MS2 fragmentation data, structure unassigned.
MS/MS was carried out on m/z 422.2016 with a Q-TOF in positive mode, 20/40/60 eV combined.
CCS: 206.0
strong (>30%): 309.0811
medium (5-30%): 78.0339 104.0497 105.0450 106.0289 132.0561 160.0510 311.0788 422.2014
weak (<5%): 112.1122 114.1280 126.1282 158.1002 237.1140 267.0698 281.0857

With [M+H]+ as the ion type, we get M = 422.2016 - 1.0073 = 421.1943.
113 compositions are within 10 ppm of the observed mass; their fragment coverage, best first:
C23H27N5OS +1.6 ppm, 96%
C22H29ClFN3O2 +2.6 ppm, 93%
C21H29FN3O3P +3.0 ppm, 93%
C17H26F3N5O4 +1.5 ppm, 90%
C15H29ClFN9S +1.0 ppm, 86%
Candidate C23H27N5OS preferred (+1.6 ppm, RDBE 13); candidates such as C22H29ClFN3O2 achieve the same coverage only with more heteroatom kinds.
Given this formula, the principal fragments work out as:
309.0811 C16H13N4OS+, loss of C7H15N
281.0857 C15H13N4S+, loss of C8H15NO
237.1140 C14H13N4+, loss of C9H15NOS
158.1002 C8H16NS+, loss of C15H12N4O
112.1122 C7H14N+, loss of C16H14N4OS
104.0497 C7H6N+, loss of C16H22N4OS
78.0339 C5H4N+, loss of C18H24N4OS
Candidate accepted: Cc1ccccc1-n1c(SCC(=O)N2CC(C)CC(C)C2)nnc1-c1cccnc1, C23H27N5OS.
